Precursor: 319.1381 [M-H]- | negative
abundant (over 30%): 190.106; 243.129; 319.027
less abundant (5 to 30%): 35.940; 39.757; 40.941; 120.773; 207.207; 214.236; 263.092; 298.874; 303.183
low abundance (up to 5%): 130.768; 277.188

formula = C16H18F2N4O
groups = amide, benzene ring, aryl fluoride
smiles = O=C(Cn1ccnn1)NCC1(c2ccc(F)cc2F)CCCC1
instrument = Bruker timsTOF Pro 2
collision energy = 20 eV
ccs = 178.4
